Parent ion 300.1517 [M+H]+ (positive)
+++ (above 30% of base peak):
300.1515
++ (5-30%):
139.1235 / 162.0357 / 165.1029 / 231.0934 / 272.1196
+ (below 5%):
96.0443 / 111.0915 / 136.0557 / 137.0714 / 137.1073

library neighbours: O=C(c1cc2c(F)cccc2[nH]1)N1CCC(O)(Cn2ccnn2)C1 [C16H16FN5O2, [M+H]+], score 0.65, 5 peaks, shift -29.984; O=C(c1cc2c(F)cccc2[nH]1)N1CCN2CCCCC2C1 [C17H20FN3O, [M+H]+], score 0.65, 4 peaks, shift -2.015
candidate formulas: C15H23FNO2P (-2.1 ppm), C17H18FN3O (+3.5 ppm), C13H24ClF2NO2 (-6.5 ppm), C12H21N5O2S (+9.5 ppm); 25 CHNOPSFCl formulas within 10 ppm
formula: C17H18FN3O
fragments: 272.1196 C15H15FN3O+, 231.0934 C13H12FN2O+, 165.1029 C9H13N2O+, 162.0357 C9H5FNO+, 139.1235 C8H15N2+, 137.1073 C8H13N2+, 137.0714 C7H9N2O+, 96.0443 C5H6NO+
smiles: O=C(c1cc2c(F)cccc2[nH]1)N1CCC(N2CC=CC2)C1
instrument: Bruker timsTOF Pro 2
collision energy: 20 eV
ccs: 170.5
